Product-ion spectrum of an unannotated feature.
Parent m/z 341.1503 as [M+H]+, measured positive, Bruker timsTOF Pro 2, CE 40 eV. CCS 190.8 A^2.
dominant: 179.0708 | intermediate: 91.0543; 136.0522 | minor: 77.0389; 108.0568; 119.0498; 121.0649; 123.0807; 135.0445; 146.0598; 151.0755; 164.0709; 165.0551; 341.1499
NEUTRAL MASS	340.1423
PRECURSOR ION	C19H21N2O4+
FRAGMENTS	179.0708 C10H11O3+; 165.0551 C9H9O3+; 164.0709 C9H10NO2+; 136.0522 C8H8O2+; 91.0543 C7H7+
DIAGNOSTIC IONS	135.0445 = methylenedioxybenzyl or methoxybenzoyl; 91.0543 = benzyl/tropylium
FORMULA	C19H20N2O4
RDBE	11
GROUPS	amide; lactam; methoxy; benzene ring
SMILES	COc1ccc(C(=O)Nc2ccc3c(c2)CCNC3=O)c(C)c1OC
